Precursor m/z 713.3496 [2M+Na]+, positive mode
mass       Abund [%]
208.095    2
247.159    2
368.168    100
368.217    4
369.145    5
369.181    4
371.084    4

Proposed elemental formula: C17H23N5O3. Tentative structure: c1cnn(C)c1C1C(CNC(=O)c2conc2C2CC2)OCCN1C. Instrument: Bruker timsTOF Pro 2. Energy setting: stepped 20/40/60 eV.
